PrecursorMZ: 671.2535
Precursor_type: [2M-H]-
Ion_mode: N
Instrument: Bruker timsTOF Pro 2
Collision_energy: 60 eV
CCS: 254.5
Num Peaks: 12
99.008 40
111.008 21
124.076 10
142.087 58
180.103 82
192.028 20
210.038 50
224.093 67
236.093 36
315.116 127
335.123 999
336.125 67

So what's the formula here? C14H19F3N2O4. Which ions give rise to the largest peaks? 335.123 C14H18F3N2O4-; 315.116 C14H17F2N2O4-; 180.103 C10H14NO2-. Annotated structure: C(=O)(NC1CCC(C(=O)O)CC1)C1CC(=O)N(CC(F)(F)F)C1. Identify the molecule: 4-[5-oxo-1-(2,2,2-trifluoroethyl)pyrrolidine-3-amido]cyclohexane-1-carboxylic acid.
